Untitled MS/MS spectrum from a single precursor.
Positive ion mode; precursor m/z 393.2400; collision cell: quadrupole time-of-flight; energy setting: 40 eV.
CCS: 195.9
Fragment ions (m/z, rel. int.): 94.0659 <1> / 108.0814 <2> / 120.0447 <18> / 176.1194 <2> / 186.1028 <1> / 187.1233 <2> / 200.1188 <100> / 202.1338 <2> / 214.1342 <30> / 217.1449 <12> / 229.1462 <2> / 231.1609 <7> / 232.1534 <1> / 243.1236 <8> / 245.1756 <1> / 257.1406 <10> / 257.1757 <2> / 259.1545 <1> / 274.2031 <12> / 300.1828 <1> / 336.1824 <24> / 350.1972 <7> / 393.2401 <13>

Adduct [M+H]+ -> M = 393.2400 - 1.0073 = 392.2327 Da
My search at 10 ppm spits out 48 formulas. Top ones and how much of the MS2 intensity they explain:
C22H28N6O +0.7 ppm, 99%
C20H33N4O2P -3.5 ppm, 99%
C21H32N2O5 +4.1 ppm, 99%
C22H33FN2OS +7.5 ppm, 94%
The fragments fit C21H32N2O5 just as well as C22H28N6O, but the true formula is C22H28N6O (+0.7 ppm, RDBE 12).
Subformula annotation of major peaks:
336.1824 C19H22N5O+, loss of C3H7N
274.2031 C15H24N5+, loss of C7H5NO
257.1406 C14H17N4O+, loss of C8H12N2
217.1449 C12H17N4+, loss of C10H12N2O
214.1342 C13H16N3+, loss of C9H13N3O
200.1188 C12H14N3+, loss of C10H15N3O
120.0447 C7H6NO+, loss of C15H23N5
Rough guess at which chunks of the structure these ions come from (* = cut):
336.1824 *C(c1ccnc(N2CCCC2)n1)C1(*)CN(C(=O)Cc2ccncc2)C1
274.2031 *N1CC2(C1)CN(C)CC2c1ccnc(N2CCCC2)n1
217.1449 *CN(C)CC(*)c1ccnc(N2CCCC2)n1
120.0447 *C(=O)Cc1ccncc1
Compound: CN1CC(c2ccnc(N3CCCC3)n2)C2(C1)CN(C(=O)Cc1ccncc1)C2; Formula: C22H28N6O
